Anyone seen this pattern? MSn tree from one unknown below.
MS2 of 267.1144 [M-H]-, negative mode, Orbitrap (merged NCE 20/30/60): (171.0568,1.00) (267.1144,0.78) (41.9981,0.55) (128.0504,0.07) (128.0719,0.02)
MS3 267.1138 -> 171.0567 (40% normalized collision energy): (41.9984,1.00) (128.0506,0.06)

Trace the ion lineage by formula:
C16H15N2O2- -(C6H8O)-> C10H7N2O-
Q: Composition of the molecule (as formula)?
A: C16H16N2O2
Q: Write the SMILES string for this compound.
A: C(=O)(NC1C=CC(CO)C1)c1cccc2cnccc12
